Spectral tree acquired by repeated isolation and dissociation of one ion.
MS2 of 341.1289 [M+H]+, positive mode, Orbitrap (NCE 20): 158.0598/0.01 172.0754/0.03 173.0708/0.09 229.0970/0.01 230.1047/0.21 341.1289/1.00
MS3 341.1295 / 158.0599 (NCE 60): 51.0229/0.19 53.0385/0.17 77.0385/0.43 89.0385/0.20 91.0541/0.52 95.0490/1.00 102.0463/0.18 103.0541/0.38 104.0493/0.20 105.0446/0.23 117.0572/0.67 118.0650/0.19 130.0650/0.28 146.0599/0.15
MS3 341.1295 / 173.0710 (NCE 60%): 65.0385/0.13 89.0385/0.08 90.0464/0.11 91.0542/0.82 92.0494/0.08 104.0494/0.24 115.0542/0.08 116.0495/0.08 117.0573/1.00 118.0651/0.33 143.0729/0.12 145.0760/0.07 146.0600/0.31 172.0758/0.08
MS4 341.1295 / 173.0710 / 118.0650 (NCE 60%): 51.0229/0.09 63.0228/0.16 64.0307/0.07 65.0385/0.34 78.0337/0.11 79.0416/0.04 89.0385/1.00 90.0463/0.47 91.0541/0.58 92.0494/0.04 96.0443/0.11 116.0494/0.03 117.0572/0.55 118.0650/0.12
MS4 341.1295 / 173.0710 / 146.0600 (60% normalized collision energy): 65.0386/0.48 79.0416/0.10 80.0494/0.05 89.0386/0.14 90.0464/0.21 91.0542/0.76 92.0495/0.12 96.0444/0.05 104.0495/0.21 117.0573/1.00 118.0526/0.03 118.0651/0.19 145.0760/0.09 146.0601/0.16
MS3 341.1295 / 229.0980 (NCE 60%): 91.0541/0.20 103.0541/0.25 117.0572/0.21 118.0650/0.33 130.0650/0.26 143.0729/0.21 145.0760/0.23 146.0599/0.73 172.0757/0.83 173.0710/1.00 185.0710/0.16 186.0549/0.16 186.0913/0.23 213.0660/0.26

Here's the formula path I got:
C19H18FN2O3+, minus C9H10FNO2 gives C10H8NO+
C19H18FN2O3+, minus C9H9FO2 gives C10H9N2O+, minus C2HNO gives C8H8N+
C19H18FN2O3+, minus C9H9FO2 gives C10H9N2O+, minus CHN gives C9H8NO+
Molecular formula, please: C19H17FN2O3
Compound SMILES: CC(Oc1ccccc1F)C(=O)NCc1cncc(-c2ccco2)c1
